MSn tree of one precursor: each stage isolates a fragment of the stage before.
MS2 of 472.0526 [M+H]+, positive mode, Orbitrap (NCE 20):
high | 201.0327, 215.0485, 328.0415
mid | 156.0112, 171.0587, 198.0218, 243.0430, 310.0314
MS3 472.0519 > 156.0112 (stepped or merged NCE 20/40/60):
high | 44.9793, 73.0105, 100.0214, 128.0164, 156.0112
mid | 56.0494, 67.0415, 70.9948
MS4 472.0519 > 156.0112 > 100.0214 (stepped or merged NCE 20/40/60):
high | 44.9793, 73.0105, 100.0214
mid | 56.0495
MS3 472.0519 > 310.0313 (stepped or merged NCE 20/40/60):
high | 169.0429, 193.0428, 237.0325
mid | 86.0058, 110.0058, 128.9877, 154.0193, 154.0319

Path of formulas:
C15H18N7O5S3+ -(C9H12N6O3S2)-> C6H6NO2S+ -(C2O2)-> C4H6NS+
C15H18N7O5S3+ -(C3H6N4O2S)-> C12H12N3O3S2+
Formula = C15H17N7O5S3
Class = Carboxylic acids and derivatives / Amino acids, peptides, and analogues
Smiles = COC1(NC(=O)CSCC#N)C(=O)N2C(C(=O)O)=C(CSc3nnnn3C)CSC21
Name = cefmetazole
